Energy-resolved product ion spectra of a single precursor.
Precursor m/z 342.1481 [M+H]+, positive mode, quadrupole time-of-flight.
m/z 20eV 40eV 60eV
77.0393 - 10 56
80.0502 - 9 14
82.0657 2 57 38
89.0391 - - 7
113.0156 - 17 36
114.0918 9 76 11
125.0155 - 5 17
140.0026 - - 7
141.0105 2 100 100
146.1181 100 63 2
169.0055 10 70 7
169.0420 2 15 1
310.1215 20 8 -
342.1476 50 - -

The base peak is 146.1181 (C7H16NO2+) when the collision energy is low and 141.0105 (C7H6ClO+) when it is high.
formula	C17H24ClNO4
smiles	CCOc1c(Cl)cccc1CC(=O)N1CC(OC)CC1COC
name	2-(3-chloro-2-ethoxyphenyl)-1-[(2S,4R)-4-methoxy-2-(methoxymethyl)pyrrolidin-1-yl]ethan-1-one
